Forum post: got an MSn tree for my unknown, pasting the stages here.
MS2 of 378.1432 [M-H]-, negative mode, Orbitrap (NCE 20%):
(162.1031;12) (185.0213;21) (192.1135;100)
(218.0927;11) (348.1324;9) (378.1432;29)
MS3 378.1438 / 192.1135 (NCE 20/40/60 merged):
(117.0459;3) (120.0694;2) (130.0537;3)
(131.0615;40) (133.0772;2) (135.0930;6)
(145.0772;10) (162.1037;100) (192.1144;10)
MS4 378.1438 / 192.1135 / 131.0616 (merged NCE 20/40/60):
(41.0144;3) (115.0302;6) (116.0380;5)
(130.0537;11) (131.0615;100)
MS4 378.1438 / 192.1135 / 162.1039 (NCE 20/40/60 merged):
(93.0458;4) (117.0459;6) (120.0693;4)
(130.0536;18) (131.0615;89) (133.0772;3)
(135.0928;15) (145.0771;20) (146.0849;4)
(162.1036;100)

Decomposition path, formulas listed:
C19H19F3N3O2-, minus C9H5F3O gives C10H14N3O-, minus C2H7NO gives C8H7N2-
C19H19F3N3O2-, minus C9H5F3O gives C10H14N3O-, minus CH2O gives C9H12N3-
formula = C19H20F3N3O2
smiles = O=C(Cc1ccc(C(F)(F)F)cc1)N1CCc2[nH]cnc2C12CCOCC2
